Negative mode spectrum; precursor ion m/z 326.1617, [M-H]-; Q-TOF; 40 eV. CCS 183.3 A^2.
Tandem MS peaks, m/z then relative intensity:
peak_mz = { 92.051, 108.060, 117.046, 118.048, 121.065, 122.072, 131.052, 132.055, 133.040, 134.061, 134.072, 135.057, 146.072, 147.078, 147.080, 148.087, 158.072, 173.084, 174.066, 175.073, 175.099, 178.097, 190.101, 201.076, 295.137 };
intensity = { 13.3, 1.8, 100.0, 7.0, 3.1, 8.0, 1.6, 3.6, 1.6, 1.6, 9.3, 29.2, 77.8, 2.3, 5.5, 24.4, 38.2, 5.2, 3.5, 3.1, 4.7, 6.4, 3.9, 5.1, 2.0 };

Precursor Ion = C17H20N5O2-
Fragments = 158.072 C9H8N3-; 146.072 C8H8N3-; 117.046 C7H5N2-
Formula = C17H21N5O2
Rdbe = 10
Groups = amide, methoxy, pyridine, pyrrolidine
Smiles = COC1CC(c2nc(C3CC3)n[nH]2)N(C(=O)c2ccc(C)nc2)C1
